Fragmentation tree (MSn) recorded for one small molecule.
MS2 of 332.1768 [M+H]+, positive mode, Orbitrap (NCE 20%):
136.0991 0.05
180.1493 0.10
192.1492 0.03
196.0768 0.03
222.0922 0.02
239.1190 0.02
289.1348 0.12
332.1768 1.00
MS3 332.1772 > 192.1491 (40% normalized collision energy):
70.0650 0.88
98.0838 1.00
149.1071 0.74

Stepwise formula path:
C18H23FN3O2+ -(C7H5FO2)-> C11H18N3+
1. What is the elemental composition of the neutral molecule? C18H22FN3O2
2. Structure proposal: O(CC(=O)N1CCN(C2CCC(C#N)C2)CC1)c1ccc(F)cc1
